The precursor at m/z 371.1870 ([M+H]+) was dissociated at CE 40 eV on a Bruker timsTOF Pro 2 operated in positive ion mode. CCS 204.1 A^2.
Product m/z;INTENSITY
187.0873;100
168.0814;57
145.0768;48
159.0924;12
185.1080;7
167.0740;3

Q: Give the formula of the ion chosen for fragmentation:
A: C23H23N4O+
Q: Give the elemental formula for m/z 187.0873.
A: C11H11N2O+
Q: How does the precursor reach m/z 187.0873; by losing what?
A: C12H12N2
Q: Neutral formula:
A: C23H22N4O
Q: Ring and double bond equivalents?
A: 15
Q: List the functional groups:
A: amide; benzene ring; pyridine; imidazole
Q: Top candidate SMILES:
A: Cc1cccc2[nH]c(CCC(=O)NCc3ccc(-c4ccncc4)cc3)nc12
